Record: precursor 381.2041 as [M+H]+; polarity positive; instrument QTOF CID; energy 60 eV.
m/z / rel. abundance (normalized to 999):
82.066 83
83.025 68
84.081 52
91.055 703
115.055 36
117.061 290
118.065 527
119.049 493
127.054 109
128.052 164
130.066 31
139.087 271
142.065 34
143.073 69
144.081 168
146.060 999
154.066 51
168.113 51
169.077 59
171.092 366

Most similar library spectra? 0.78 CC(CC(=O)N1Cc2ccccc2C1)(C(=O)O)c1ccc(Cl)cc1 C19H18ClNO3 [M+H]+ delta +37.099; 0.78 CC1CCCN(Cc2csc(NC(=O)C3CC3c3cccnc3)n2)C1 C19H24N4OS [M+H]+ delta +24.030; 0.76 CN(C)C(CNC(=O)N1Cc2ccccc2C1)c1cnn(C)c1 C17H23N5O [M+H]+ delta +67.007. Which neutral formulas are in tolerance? C18H33ClO6 (+0.7 ppm), C18H37O2PS2 (-1.1 ppm), C20H24N6O2 (+2.0 ppm), C19H28N2O6 (+5.5 ppm); 62 CHNOPSFCl formulas within 10 ppm. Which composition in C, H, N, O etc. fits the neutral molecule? C20H24N6O2. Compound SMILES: Cc1noc(C2CCCN(C(=O)NCc3ccccc3Cn3cccn3)C2)n1. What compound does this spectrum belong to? 3-(3-methyl-1,2,4-oxadiazol-5-yl)-N-({2-[(1H-pyrazol-1-yl)methyl]phenyl}methyl)piperidine-1-carboxamide.
